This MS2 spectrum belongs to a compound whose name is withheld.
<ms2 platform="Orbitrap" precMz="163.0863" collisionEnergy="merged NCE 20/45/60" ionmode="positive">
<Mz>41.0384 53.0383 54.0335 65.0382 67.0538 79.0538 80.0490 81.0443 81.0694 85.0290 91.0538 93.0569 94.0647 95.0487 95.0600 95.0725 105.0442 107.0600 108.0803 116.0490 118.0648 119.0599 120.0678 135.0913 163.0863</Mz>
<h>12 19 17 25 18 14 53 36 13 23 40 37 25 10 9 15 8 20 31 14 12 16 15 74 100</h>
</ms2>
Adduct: [M+H-H2O]+. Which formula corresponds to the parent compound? C9H12N2O2. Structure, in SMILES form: O=C(O)c1n[nH]c2c1CCCCC2.
